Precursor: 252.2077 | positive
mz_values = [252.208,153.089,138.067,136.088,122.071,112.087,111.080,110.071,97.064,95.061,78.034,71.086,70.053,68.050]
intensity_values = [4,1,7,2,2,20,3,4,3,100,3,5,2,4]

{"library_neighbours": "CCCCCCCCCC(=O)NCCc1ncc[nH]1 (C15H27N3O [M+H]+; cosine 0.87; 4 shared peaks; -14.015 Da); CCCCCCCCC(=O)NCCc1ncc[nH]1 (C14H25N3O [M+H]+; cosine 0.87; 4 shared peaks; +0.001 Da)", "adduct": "[M+H]+", "formula": "C14H25N3O", "smiles": "CCCCC(CC)CC(=O)Nc1c(C)n[nH]c1C", "instrument": "Bruker timsTOF Pro 2", "collision_energy": "40 eV", "ccs": "172.5"}
